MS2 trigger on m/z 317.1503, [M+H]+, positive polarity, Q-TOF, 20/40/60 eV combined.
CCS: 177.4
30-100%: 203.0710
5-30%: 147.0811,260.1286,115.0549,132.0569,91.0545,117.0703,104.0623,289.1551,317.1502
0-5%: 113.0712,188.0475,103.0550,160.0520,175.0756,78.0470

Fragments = 289.1551 C16H21N2O3+; 260.1286 C15H18NO3+; 203.0710 C12H11O3+; 147.0811 C10H11O+; 132.0569 C9H8O+; 117.0703 C9H9+; 115.0549 C9H7+; 113.0712 C5H9N2O+
Formula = C17H20N2O4
Rdbe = 9
Groups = amide, lactam, methoxy, benzene ring, piperazine, furan
Smiles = c1c(C)cc2c(C)c(C(=O)N3CC(=O)NC(C)C3)oc2c1OC
